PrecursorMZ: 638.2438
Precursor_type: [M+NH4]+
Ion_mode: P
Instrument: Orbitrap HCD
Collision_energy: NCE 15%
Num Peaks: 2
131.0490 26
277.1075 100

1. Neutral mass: 620.2105
2. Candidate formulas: C30H36O14 (-0.9 ppm), C33H40ClF2O3PS (+1.2 ppm), C32H39Cl2F5S (+4.8 ppm); 451 CHNOPSFCl formulas within 5 ppm
3. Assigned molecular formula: C30H36O14
4. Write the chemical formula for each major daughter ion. 277.1075 C15H17O5+, 131.0490 C9H7O+
5. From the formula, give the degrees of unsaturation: 13
6. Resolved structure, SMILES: CC1=CC(=O)C2(OC3OC(C)C(O)C(OC(=O)C=Cc4ccccc4)C3O)C=COC(OC3OC(CO)C(O)C(O)C3O)C12
